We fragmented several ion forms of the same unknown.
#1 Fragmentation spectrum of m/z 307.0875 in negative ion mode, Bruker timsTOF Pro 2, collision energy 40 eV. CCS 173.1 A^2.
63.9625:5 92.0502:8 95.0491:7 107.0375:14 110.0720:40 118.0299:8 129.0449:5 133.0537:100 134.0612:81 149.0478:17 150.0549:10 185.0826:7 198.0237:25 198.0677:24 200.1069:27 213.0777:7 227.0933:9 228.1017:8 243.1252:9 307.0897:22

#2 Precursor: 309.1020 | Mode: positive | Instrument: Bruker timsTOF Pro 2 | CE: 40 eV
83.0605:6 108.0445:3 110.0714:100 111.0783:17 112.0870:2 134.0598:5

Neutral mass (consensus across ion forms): 308.0948 from 307.0875 as [M-H]-, 308.0947 from 309.1020 as [M+H]+
Q: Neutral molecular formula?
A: C13H16N4O3S
Q: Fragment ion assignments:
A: from the [M+H]+ precursor, 134.0598 C8H8NO+, 110.0714 C5H8N3+, 83.0605 C4H7N2+
Q: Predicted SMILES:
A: CC(=O)Nc1ccc(S(=O)(=O)Nc2cc(C)nn2C)cc1
